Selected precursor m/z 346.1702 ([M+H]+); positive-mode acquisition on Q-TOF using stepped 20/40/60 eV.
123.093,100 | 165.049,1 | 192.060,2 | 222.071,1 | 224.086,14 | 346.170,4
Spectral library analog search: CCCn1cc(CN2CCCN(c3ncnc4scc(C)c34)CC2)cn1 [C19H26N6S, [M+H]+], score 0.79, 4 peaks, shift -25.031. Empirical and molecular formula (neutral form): C17H23N5OS. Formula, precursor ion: C17H24N5OS+. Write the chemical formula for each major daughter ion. 224.086 C10H14N3OS+, 123.093 C7H11N2+. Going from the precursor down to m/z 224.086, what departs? C7H10N2. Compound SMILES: COCCN(Cc1c(C)nn(C)c1C)c1ncnc2scc(C)c12.
